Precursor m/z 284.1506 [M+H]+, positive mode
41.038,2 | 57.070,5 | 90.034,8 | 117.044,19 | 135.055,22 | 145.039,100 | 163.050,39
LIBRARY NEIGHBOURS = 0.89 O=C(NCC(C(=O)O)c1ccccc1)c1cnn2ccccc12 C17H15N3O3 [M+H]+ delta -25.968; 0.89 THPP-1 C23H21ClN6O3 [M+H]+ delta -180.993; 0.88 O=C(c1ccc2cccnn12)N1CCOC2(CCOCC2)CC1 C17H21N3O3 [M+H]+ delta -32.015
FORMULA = C15H17N5O
GROUPS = amide; pyridine; imidazole; pyrazole
SMILES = CC(C)Cn1cc(NC(=O)c2ncn3ccccc23)cn1
INSTRUMENT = Orbitrap ID-X
COLLISION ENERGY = 60% (normalized)
